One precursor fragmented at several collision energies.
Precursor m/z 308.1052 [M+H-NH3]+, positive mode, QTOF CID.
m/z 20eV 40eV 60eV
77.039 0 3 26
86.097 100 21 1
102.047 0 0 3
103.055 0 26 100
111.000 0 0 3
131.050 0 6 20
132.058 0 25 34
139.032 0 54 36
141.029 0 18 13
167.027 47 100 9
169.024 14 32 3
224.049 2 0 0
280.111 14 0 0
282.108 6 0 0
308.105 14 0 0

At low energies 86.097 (C5H12N+) dominates the spectrum; 103.055 (C8H7+) does so at high energies.
Formula: C16H21ClN2O3
Smiles: CCCCN(CC(N)=O)C(=O)C1CCOc2ccc(Cl)cc21
